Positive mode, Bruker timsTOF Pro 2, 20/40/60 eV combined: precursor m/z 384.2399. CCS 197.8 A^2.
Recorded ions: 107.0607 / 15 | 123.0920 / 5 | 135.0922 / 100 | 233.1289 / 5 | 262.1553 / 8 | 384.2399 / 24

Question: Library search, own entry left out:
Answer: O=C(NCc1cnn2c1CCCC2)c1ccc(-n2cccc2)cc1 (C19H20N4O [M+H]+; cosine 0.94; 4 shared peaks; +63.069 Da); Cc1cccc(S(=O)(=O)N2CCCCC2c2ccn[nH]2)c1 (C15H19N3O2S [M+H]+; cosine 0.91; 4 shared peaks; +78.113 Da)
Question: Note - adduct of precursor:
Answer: [M+H]+
Question: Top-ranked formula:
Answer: C21H29N5O2
Question: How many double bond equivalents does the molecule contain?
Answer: 10
Question: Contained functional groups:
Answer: amide, methoxy, pyrazole
Question: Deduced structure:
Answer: COCCn1nccc1C12CCC(C1)C2C(=O)NCc1cnn2c1CCCC2
